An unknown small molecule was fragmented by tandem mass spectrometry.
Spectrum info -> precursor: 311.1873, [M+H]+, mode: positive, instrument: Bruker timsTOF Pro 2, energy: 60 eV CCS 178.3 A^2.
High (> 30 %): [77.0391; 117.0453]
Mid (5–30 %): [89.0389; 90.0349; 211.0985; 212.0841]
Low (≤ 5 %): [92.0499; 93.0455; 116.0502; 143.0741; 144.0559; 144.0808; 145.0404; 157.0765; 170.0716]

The [M+H]+ assignment implies a neutral mass of 311.1873 - 1.0073 = 310.1800 Da.
For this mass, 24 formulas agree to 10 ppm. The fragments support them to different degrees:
C15H23FN4O2 -1.5 ppm, 93%
C18H22N4O +2.1 ppm, 100%
C16H27N2O2P -3.2 ppm, 97%
C11H19FN10 +7.1 ppm, 88%
Of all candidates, C18H22N4O explains the product ions best (+2.1 ppm, RDBE 10).
How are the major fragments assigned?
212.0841 C12H10N3O+, loss of C6H13N
211.0985 C12H11N4+, loss of C6H12O
90.0349 C6H4N+, loss of C12H19N3O
77.0391 C6H5+, loss of C12H18N4O; phenyl
Bond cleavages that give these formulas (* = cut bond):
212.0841 *C(=O)c1nc(C2CC2)n(-c2ccccc2)n1
77.0391 *c1ccccc1
Answer: C18H22N4O, C1(CN(CC)C(=O)c2nc(C3CC3)n(-c3ccccc3)n2)CC1
